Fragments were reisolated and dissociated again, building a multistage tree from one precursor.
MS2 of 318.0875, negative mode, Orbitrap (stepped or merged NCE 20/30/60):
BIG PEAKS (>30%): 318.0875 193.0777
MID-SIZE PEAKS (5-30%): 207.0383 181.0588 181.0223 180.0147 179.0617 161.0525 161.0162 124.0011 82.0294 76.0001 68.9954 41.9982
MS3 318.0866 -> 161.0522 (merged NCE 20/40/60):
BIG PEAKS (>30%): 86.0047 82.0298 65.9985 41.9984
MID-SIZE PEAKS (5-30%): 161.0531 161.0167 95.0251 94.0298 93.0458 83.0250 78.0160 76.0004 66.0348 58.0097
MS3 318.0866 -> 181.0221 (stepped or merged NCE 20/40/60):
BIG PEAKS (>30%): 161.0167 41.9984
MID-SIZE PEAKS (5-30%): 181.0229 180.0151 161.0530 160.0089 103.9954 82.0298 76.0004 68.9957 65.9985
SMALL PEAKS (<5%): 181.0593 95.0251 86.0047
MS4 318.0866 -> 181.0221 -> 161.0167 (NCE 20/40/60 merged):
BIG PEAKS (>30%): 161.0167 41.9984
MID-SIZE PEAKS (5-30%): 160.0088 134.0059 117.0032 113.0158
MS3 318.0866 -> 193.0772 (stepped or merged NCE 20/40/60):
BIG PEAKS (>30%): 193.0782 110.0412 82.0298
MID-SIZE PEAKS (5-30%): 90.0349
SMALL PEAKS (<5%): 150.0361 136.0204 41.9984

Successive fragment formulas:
C13H12F4N3O2- -(C4H6F3NO2)-> C9H6FN2-
{"adduct": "[M-H]-", "formula": "C13H13F4N3O2", "smiles": "O=C(CN1CCN(c2ccc(F)cc2)C1=O)NCC(F)(F)F"}
